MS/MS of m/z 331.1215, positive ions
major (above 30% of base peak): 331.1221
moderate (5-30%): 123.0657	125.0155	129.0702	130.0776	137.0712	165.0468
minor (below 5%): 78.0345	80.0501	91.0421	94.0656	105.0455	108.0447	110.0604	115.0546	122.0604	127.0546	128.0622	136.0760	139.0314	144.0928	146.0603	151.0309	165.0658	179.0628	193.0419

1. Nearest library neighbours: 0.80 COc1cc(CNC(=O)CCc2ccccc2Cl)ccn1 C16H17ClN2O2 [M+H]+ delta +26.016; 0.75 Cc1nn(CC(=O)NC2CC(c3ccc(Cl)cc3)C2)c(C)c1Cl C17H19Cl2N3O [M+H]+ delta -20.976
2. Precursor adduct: [M+H]+
3. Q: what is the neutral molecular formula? C18H19ClN2O2
4. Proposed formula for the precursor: C18H20ClN2O2+
5. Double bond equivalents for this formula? 10
6. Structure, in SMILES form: COc1cc(CNC(=O)C2(Cc3ccccc3Cl)CC2)ccn1
7. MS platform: Bruker timsTOF Pro 2
8. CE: stepped 20/40/60 eV
9. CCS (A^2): 175.3
